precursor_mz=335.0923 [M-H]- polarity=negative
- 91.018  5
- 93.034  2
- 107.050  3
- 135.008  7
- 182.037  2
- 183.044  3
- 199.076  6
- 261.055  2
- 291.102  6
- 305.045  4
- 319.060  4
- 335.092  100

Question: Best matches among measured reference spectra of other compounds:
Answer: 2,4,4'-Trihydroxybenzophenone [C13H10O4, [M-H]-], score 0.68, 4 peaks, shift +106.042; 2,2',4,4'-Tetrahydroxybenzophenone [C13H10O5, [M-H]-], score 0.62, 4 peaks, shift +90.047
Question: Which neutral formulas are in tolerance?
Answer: C8H23Cl2N6O2P (-0.4 ppm), C20H16O5 (-0.6 ppm), C10H14F2N6O5 (+0.6 ppm), C13H13FN6O4 (+4.0 ppm); 46 CHNOPSFCl formulas within 5 ppm
Question: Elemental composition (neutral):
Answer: C20H16O5
Question: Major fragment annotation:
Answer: 305.045 C18H9O5-; 291.102 C19H15O3-; 91.018 C6H3O-
Question: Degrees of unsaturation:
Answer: 13
Question: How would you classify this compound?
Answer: Isoflavonoids
Question: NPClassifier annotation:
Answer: Shikimates and Phenylpropanoids > Isoflavonoids
Question: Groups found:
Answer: phenol; benzene ring
Question: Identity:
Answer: Glabrone
Question: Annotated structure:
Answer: CC1(C)C=Cc2c(ccc(-c3coc4cc(O)ccc4c3=O)c2O)O1
Question: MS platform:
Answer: Orbitrap ID-X
Question: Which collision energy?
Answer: NCE 20/60 merged
